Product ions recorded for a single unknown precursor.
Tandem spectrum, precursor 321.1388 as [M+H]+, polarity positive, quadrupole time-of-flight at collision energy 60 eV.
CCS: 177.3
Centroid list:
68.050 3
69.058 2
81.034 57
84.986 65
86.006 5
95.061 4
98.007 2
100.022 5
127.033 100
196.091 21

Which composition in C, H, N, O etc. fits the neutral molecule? C15H20N4O2S. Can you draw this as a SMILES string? CC(C)c1nnc(N2CCCC2C(=O)NCc2ccco2)s1. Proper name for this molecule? N-[(furan-2-yl)methyl]-1-[5-(propan-2-yl)-1,3,4-thiadiazol-2-yl]pyrrolidine-2-carboxamide.
